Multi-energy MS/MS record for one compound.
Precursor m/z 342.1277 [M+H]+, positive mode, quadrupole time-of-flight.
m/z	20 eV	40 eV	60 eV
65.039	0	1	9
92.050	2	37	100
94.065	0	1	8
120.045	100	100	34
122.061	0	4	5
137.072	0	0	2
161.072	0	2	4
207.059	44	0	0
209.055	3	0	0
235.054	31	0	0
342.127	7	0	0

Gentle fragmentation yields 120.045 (C7H6NO+) as the main ion, while stronger fragmentation makes 92.050 (C6H6N+) the main ion.
Molecular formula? C18H19N3O2S
Propose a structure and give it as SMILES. Cc1cccc(NC(=O)C2CSCN2C(=O)c2ccc(C)nc2)c1
Compound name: N-(3-methylphenyl)-3-(6-methylpyridine-3-carbonyl)-1,3-thiazolidine-4-carboxamide
